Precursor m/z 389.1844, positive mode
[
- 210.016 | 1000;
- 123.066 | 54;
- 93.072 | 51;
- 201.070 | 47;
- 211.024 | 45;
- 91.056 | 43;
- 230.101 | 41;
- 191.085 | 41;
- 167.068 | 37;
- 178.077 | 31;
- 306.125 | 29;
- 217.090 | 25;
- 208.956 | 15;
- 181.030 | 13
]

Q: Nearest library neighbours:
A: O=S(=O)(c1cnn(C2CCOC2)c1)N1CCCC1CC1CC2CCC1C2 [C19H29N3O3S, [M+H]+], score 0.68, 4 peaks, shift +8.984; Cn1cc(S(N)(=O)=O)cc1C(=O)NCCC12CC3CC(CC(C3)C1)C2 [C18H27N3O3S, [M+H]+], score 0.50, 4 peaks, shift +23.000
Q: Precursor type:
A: [M+Na]+
Q: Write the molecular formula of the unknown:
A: C22H26N2O3
Q: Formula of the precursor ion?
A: C22H26N2NaO3+
Q: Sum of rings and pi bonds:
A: 11
Q: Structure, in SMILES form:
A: c1cc(C(=O)N2CCCC2CC2CC3CCC2C3)c(=O)[nH]c1-c1ccco1
Q: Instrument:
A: Bruker timsTOF Pro 2
Q: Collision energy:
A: 60 eV
Q: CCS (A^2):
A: 202.8
